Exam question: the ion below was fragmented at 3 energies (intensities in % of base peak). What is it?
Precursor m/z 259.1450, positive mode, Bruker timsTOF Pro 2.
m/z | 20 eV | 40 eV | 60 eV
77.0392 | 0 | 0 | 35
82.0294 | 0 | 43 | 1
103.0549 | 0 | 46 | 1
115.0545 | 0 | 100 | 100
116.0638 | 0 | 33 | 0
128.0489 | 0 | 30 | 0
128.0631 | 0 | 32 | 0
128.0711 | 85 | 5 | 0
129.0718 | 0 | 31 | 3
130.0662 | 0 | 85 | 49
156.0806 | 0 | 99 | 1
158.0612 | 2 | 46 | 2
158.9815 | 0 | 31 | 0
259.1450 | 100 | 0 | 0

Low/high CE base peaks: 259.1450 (C15H19N2O2+) / 115.0545 (C9H7+).
Ion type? [M+H-NH3]+. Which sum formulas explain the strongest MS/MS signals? 158.0612 C10H8NO+; 130.0662 C9H8N+; 128.0711 C6H10NO2+; 128.0489 C9H6N+; 116.0638 C9H8+; 115.0545 C9H7+; 103.0549 C8H7+; 82.0294 C4H4NO+. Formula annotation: C15H21N3O2. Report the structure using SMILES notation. CCOC1CN(C(=O)NC2Cc3ccccc3C2N)C1.
